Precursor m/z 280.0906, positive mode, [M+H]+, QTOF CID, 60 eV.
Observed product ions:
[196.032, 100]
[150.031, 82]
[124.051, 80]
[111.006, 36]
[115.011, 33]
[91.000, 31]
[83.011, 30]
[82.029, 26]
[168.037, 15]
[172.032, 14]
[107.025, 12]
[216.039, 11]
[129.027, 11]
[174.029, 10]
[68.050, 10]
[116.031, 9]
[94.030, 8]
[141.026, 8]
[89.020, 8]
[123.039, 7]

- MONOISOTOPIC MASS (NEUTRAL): 279.0831
- What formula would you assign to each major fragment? 111.006 C3H2F3O+; 91.000 C3HF2O+; 83.011 C2H2F3+
- Best-fit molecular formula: C10H12F3N3O3
- Rings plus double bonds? 5
- Annotation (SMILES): CCOC(=O)c1cn(C)nc1NC(=O)CC(F)(F)F
